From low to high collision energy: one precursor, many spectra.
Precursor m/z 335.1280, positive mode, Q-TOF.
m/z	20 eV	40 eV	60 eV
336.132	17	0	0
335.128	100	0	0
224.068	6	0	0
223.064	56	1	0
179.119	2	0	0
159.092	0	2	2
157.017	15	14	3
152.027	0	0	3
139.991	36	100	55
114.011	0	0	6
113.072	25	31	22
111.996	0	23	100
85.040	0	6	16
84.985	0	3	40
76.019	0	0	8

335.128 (C16H20ClN4O2+) rules the low-energy spectrum, and 111.996 (C5H3ClN+) rules the high-energy one.
Which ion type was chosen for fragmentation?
[M+H]+
Give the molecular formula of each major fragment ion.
223.064 C11H12ClN2O+; 157.017 C6H6ClN2O+; 139.991 C6H3ClNO+; 113.072 C5H9N2O+; 111.996 C5H3ClN+; 85.040 C3H5N2O+
Formula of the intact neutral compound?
C16H19ClN4O2
Resolved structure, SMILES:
CCn1cc(OC2CCCC2NC(=O)c2ccncc2Cl)cn1
Which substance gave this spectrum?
3-chloro-N-[(1S,2R)-2-[(1-ethyl-1H-pyrazol-4-yl)oxy]cyclopentyl]pyridine-4-carboxamide
